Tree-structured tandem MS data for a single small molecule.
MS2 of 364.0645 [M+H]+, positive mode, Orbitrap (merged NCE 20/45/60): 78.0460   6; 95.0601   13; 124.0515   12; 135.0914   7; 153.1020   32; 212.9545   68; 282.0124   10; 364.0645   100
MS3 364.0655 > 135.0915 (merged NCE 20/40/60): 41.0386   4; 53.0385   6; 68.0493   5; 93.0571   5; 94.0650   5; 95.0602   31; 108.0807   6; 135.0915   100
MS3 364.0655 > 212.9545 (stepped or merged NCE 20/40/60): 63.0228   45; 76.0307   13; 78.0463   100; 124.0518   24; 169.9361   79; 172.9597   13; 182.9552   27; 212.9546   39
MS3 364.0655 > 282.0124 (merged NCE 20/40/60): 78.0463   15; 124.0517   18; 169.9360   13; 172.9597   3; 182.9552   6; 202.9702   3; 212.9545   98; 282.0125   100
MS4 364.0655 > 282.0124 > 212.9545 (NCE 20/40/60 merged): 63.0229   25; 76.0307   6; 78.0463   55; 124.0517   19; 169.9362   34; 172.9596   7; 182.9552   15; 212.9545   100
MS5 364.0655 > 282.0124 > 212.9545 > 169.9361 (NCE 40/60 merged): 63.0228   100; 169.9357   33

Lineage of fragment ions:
C16H19BrN3O2+ -(C8H8BrNO2)-> C8H11N2+
C16H19BrN3O2+ -(C8H13N3)-> C8H6BrO2+
C16H19BrN3O2+ -(C4H6N2)-> C12H13BrNO2+ -(C4H7N)-> C8H6BrO2+ -(C2H3O)-> C6H3BrO+
FORMULA	C16H18BrN3O2
SMILES	COc1ccc(Br)c(C(=O)N2CC(Cn3cc(C)cn3)C2)c1
